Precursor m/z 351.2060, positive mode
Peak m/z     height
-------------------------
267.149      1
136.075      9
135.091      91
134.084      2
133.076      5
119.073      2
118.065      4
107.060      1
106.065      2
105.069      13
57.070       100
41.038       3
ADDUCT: [M+H]+
FORMULA: C22H26N2O2
FRAGMENTS: 135.091 C8H11N2+; 105.069 C8H9+; 57.070 C4H9+
SMILES: CC(C)(C)C(=O)N1CCc2ccc(NC(=O)Cc3cccc(C)c3)cc21
INSTRUMENT: Orbitrap ID-X
COLLISION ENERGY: 60% (normalized)
